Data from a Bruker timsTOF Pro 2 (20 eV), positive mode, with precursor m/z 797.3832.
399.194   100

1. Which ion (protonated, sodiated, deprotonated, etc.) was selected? [2M+H]+
2. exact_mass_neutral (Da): 398.1867
3. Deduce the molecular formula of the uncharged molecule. C20H23FN6O2
4. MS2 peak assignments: 399.194 C20H24FN6O2+
